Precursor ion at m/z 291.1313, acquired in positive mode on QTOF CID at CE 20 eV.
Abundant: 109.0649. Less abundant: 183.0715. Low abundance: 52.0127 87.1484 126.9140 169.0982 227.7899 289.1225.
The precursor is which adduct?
[M+H-CH3OH]+
Predicted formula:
C14H21F3N2O3
Identify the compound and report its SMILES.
O=C(N1CC(C(N)=O)C(C(F)(F)F)C1)C1(OC)CCCCC1
